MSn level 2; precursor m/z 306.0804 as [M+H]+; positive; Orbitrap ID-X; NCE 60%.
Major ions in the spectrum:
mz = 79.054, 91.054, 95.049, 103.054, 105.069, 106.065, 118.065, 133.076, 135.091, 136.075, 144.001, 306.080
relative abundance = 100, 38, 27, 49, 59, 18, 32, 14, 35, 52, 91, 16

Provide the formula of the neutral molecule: C15H13ClFN3O. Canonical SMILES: O=C(Nc1ccc(Cl)c(F)c1)c1cc2c(nn1)CCCC2.
